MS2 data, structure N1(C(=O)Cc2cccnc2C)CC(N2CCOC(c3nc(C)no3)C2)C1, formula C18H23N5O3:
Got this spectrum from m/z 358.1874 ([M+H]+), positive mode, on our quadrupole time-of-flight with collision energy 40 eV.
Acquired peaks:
- [106.0654,53] <C7H8N+>
- [107.0732,56] <C7H9N+>
- [111.0556,14] <C5H7N2O+>
- [134.0606,100] <C8H8NO+>
- [163.0873,92] <C9H11N2O+>
- [182.0931,21] <C8H12N3O2+>
- [208.1087,28] <C10H14N3O2+>
- [358.1879,17] <C18H24N5O3+>
Collision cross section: 178.8
